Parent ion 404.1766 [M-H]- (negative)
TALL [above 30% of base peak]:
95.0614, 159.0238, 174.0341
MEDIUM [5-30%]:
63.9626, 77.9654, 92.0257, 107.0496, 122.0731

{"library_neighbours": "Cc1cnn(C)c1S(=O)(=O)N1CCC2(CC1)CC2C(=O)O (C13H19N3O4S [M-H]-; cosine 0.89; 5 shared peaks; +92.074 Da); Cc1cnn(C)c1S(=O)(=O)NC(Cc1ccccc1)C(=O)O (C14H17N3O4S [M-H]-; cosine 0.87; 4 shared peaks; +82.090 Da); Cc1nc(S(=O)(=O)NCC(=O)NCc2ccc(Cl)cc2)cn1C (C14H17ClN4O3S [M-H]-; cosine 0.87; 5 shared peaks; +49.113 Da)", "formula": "C19H27N5O3S", "precursor_ion": "C19H26N5O3S-", "name": "N-(1-benzylpiperidin-3-yl)-2-(1,2-dimethyl-1H-imidazole-4-sulfonamido)acetamide", "smiles": "Cc1nc(S(=O)(=O)NCC(=O)NC2CCCN(Cc3ccccc3)C2)cn1C", "instrument": "Bruker timsTOF Pro 2", "collision_energy": "60 eV", "ccs": "199.2"}
